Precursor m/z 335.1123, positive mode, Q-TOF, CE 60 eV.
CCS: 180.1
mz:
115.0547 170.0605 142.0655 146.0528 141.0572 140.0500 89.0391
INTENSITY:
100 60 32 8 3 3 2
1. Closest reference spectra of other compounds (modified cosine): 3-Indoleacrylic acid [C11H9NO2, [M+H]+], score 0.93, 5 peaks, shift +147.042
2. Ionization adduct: [M+H]+
3. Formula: C16H13F3N4O
4. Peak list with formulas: 170.0605 C11H8NO+, 146.0528 C5H6F2N3+, 142.0655 C10H8N+
5. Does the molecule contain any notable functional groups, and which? amide, benzene ring, pyridine, pyrazole, trifluoromethyl
6. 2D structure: O=C(Cc1cnc2ccccc2c1)Nc1[nH]nc(C(F)(F)F)c1C
7. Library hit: N-[4-methyl-3-(trifluoromethyl)-1H-pyrazol-5-yl]-2-(quinolin-3-yl)acetamide
